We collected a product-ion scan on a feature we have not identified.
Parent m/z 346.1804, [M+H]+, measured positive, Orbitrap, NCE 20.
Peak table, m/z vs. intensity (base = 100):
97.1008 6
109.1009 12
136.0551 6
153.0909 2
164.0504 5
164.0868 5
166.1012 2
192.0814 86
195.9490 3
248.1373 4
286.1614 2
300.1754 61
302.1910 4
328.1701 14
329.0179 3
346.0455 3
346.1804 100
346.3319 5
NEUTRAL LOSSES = H2O (water) to 328.1701, CH2O2 (formic acid (or H2O + CO)) to 300.1754
FORMULA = C20H24FNO3
RDBE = 9
GROUPS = lactone; amide; benzene ring; aryl fluoride
SMILES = CC1CCc2cc(F)ccc2N1C(=O)C12CCC(C)(C(=O)O1)C2(C)C
